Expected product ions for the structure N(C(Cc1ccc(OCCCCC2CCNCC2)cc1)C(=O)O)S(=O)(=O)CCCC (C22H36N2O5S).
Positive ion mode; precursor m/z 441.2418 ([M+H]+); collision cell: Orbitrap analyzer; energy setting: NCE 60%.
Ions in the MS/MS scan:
s, > 30 %	84.0804 [C5H10N+] 98.0961 [C6H12N+] 140.1431 [C9H18N+] 276.1958 [C17H26NO2+]
m, 5–30 %	56.0492 [C3H6N+] 69.0696 [C5H9+] 82.0648 [C5H8N+] 85.0883 [C5H11N+] 112.1118 [C7H14N+] 121.0645 [C8H9O+] 126.1273 [C8H16N+] 135.0672 [C8H9NO+] 138.1270 [C9H16N+]
